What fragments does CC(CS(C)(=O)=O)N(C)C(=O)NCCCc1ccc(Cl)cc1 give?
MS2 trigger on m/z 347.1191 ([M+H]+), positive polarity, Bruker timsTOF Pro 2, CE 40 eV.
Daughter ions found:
Low abundance [0-5%]: [125.0157; 151.0317]
Less abundant [5-30%]: [72.0807; 121.0319]
Abundant [30-100%]: [95.0161; 152.0744]
